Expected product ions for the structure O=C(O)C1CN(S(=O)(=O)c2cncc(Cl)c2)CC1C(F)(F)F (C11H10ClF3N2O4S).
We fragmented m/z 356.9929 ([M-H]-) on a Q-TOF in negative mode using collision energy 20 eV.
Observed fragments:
ABUNDANT [> 30 %]: 313.0034 [C10H9ClF3N2O2S-] | LESS ABUNDANT [5–30 %]: 175.9578 [C5H3ClNO2S-] 190.9687 [C5H4ClN2O2S-] 356.9927 [C11H9ClF3N2O4S-] | LOW ABUNDANCE [≤ 5 %]: 292.9947
Ion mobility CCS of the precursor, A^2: 172.8
